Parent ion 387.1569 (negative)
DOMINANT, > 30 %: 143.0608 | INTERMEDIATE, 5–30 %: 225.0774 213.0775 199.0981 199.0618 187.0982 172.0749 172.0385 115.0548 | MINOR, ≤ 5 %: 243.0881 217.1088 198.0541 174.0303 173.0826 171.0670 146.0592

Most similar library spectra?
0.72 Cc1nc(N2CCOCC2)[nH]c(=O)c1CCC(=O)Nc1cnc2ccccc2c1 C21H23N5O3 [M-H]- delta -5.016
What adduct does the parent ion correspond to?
[M-H]-
Which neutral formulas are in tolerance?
C13H21F5N6O2 (-1.1 ppm), C21H20N6O2 (-1.5 ppm), C15H31Cl2FN4S (+2.9 ppm); 57 CHNOPSFCl formulas within 5 ppm
Best-fit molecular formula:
C21H20N6O2
Which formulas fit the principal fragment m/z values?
225.0774 C12H9N4O-; 213.0775 C11H9N4O-; 143.0608 C9H7N2-
Suggested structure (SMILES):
O=C(Nc1ccc2nc(N3CCOCC3)[nH]c2c1)c1cn[nH]c1-c1ccccc1
Which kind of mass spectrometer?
Orbitrap ID-X
CE:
NCE 60%
